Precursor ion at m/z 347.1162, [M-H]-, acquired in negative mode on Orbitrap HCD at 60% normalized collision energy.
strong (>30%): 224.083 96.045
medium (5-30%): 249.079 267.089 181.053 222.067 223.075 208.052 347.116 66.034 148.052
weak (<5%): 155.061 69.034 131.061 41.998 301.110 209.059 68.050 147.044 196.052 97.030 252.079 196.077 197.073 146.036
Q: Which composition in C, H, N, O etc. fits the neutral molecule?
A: C19H16N4O3
Q: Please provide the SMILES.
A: Cc1nn(-c2ccccc2)c2[nH]cc(C(=O)NCc3ccco3)c(=O)c12
